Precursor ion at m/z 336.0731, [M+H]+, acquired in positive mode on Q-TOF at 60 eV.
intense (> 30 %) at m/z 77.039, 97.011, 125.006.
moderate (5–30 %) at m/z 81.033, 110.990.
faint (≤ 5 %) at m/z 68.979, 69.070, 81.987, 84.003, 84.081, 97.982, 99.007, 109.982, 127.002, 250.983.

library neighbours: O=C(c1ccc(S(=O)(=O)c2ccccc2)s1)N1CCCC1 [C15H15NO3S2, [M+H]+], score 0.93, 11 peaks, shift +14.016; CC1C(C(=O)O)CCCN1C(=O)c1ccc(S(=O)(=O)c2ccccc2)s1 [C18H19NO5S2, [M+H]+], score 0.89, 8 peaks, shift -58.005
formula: C16H17NO3S2
neutral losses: C5H11N (piperidine) to 250.983
groups: amide; sulfone; benzene ring; piperidine; thiophene
smiles: O=C(c1ccc(S(=O)(=O)c2ccccc2)s1)N1CCCCC1
